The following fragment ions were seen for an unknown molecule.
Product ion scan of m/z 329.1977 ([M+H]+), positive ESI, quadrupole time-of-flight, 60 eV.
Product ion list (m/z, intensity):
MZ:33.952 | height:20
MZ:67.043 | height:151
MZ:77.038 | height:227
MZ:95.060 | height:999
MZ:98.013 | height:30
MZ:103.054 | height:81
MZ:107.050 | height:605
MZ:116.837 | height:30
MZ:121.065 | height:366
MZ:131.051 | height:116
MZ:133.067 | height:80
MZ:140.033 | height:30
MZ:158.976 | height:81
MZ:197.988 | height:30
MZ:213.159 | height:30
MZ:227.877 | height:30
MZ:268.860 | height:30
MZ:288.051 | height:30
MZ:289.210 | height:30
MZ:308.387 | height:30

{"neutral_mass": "328.1899", "precursor_ion": "C18H25N4O2+", "fragments": "121.065 C8H9O+; 107.050 C7H7O+; 95.060 C5H7N2+; 77.038 C6H5+; 67.043 C4H5N+", "diagnostic_ions": "77.038 = phenyl", "formula": "C18H24N4O2", "rdbe": "9", "groups": "urea; benzene ring; pyrazole", "smiles": "CCOc1ccc(C2CC2NC(=O)N(C)Cc2cnn(C)c2)cc1", "name": "3-[(1R,2S)-2-(4-ethoxyphenyl)cyclopropyl]-1-methyl-1-[(1-methyl-1H-pyrazol-4-yl)methyl]urea"}
